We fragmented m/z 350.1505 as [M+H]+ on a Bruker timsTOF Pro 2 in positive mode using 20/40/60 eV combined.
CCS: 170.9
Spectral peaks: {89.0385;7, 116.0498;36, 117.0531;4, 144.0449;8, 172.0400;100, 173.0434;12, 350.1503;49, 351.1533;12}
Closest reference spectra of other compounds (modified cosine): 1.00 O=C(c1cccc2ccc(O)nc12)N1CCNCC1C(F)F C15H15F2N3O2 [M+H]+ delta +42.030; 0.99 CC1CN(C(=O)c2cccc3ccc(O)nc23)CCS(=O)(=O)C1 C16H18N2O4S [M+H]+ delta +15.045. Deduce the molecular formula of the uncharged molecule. C20H19N3O3. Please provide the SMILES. c1cc(COC2CCN(C(=O)c3cccc4ccc(O)nc34)C2)ccn1.
